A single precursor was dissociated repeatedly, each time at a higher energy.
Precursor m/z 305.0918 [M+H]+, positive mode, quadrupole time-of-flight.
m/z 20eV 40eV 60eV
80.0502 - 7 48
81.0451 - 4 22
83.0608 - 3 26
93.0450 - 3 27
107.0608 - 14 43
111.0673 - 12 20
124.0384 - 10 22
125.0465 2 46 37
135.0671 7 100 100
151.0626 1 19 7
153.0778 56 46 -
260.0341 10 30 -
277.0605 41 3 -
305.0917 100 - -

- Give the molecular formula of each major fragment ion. 277.0605 C11H10ClN6O+; 260.0341 C11H7ClN5O+; 111.0673 C4H7N4+; 93.0450 C5H5N2+
- Elemental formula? C13H13ClN6O
- Compound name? 4-[3-(4-chlorophenyl)-1,2,4-oxadiazol-5-yl]-N3-ethyl-1H-pyrazole-3,5-diamine
- Identify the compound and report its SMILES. CCNc1n[nH]c(N)c1-c1nc(-c2ccc(Cl)cc2)no1
